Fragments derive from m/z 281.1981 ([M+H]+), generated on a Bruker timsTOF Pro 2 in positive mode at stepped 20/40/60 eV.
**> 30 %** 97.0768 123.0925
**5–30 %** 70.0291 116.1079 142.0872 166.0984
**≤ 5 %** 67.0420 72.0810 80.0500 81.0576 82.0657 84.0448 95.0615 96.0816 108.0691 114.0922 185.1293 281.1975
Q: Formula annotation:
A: C14H24N4O2
Q: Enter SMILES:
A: Cc1c(C(C)NC(=O)N2CCCOC(C)C2)cnn1C
